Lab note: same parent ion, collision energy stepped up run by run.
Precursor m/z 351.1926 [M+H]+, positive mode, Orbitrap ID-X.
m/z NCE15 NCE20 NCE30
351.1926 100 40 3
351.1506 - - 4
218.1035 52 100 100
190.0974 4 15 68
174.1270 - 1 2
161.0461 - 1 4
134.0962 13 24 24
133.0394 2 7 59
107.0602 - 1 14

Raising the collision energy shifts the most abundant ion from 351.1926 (C19H23N6O+) to 218.1035 (C10H12N5O+).
{"fragments": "218.1035 C10H12N5O+, 134.0962 C9H12N+, 107.0602 C6H7N2+", "formula": "C19H22N6O", "name": "3-methyl-N-[2-(1,2,3,4-tetrahydroisoquinolin-2-yl)propyl]-3H-[1,2,3]triazolo[4,5-b]pyridine-6-carboxamide", "smiles": "Cn1nnc2cc(C(=O)NCC(C)N3CCc4ccccc4C3)cnc21"}
